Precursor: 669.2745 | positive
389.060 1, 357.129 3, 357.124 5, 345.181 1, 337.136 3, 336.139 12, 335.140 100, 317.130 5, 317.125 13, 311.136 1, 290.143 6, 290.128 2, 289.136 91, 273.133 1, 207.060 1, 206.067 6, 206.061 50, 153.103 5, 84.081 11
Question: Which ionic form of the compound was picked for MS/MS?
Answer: [2M+H]+
Question: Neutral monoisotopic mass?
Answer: 334.1329
Question: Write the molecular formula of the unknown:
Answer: C17H19FN2O4
Question: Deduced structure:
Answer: C1CCN(C(=O)c2cc(N3CCCC3=O)ccc2F)C(C(=O)O)C1
Question: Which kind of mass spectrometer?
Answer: Bruker timsTOF Pro 2
Question: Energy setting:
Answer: 40 eV
Question: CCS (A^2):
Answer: 242.7
